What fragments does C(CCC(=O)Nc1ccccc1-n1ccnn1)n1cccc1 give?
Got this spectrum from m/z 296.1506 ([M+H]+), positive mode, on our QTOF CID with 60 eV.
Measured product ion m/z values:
# LARGE [>30%]
80.0496 [C5H6N+] 89.0387 [C7H5+] 91.0540 [C7H7+] 92.0496 [C6H6N+] 104.0497 [C7H6N+] 106.0649 [C7H8N+] 116.0496 [C8H6N+] 117.0575 [C8H7N+] 118.0649 [C8H8N+] 131.0614 [C8H7N2+] 132.0679 [C8H8N2+] 133.0757 [C8H9N2+]
# MEDIUM [5-30%]
77.0387 [C6H5+] 93.0570 [C6H7N+] 119.0610 136.0760 [C8H10NO+]
CCS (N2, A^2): 160.6
